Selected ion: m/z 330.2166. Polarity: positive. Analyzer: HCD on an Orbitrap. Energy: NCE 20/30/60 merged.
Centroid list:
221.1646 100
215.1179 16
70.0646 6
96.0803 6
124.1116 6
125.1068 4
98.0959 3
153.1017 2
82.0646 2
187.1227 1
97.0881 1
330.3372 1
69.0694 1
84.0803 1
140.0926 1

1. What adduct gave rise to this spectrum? [M+H]+
2. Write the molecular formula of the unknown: C19H27N3O2
3. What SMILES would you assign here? Cc1cc(OCC2CCN(C3CCN(C4CC4)C3=O)CC2)ccn1
